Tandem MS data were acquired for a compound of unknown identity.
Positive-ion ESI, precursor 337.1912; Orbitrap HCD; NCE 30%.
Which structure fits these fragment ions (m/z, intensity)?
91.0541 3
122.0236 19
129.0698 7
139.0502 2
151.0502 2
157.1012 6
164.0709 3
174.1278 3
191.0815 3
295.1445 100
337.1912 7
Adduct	[M+H]+
Formula	C21H24N2O2
Smiles	CC(C)Oc1ccc(C(=O)N2CC3(CC(c4ccccc4)C3)C2)cn1
